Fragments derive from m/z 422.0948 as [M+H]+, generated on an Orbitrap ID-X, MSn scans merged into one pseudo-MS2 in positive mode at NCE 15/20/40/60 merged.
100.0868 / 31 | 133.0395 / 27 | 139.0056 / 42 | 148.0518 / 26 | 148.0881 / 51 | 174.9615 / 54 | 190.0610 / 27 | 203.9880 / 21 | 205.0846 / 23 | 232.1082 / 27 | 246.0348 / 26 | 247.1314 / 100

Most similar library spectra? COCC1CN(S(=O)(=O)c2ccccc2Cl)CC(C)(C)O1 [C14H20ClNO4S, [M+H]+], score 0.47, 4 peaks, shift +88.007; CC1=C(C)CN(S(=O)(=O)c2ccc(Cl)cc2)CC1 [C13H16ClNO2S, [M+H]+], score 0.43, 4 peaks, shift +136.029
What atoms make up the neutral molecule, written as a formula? C19H20ClN3O4S
Fragment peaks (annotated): 246.0348 C10H13ClNO2S+, 232.1082 C12H14N3O2+, 205.0846 C10H11N3O2+, 174.9615 C6H4ClO2S+, 133.0395 C7H5N2O+
Structural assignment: COc1ccc(-c2noc(CN(C(C)C)S(=O)(=O)c3ccc(Cl)cc3)n2)cc1
Compound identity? 4-chloro-N-isopropyl-N-{[3-(4-methoxyphenyl)-1,2,4-oxadiazol-5-yl]methyl}benzenesulfonamide
